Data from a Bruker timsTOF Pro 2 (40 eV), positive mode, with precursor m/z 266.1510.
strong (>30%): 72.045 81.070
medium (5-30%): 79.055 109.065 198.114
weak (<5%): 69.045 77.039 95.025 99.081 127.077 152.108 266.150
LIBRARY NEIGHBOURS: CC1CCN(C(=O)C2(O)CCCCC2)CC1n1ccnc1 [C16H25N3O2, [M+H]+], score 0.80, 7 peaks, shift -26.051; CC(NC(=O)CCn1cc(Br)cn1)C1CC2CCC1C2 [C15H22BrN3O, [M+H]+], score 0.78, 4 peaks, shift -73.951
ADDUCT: [M+H]+
CANDIDATE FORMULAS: C12H24ClNO3 (-2.8 ppm), C13H19N3O3 (+4.1 ppm), C11H21F2N3S (+4.9 ppm), C11H16FN7 (-5.3 ppm), C7H20N7O2P (+8.0 ppm); 11 CHNOPSFCl formulas within 10 ppm
FORMULA: C13H19N3O3
FRAGMENTS: 81.070 C6H9+; 79.055 C6H7+; 72.045 C3H6NO+
RDBE: 6
GROUPS: carboxylic acid, amide, imidazole
SMILES: O=C(CCn1ccnc1)NC1CCC(C(=O)O)CC1
NAME: 4-[3-(1H-imidazol-1-yl)propanamido]cyclohexane-1-carboxylic acid
